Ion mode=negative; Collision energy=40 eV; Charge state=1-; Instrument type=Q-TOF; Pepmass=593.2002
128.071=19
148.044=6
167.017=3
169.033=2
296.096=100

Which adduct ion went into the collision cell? [2M-H]-. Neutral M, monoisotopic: 297.1035. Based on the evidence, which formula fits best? C14H19NO4S. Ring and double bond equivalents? 6. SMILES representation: O=C(O)C1CCN(S(=O)(=O)CCc2ccccc2)CC1.
